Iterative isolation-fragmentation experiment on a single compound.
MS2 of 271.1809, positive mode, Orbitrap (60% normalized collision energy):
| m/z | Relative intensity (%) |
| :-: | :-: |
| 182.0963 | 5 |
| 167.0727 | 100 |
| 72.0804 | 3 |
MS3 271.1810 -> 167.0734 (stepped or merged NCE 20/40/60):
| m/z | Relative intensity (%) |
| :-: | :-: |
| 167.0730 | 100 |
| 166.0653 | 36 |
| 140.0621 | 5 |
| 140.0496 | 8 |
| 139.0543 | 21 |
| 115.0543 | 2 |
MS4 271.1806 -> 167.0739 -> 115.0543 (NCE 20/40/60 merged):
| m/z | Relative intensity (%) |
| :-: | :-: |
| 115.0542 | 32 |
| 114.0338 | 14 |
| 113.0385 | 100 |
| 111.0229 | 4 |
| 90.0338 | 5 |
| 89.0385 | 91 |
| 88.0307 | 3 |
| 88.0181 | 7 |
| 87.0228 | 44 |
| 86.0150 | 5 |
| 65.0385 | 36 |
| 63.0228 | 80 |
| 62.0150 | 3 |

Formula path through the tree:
C17H23N2O+ -(C5H14NO)-> C12H9N+ -(C3H2N)-> C9H7+
ADDUCT	[M+H]+
FORMULA	C17H22N2O
CLASS	Benzene and substituted derivatives / Benzylethers
NAME	UNII-WC177DTO9Q
SMILES	CN(C)CCOC(C)(c1ccccc1)c1ccccn1
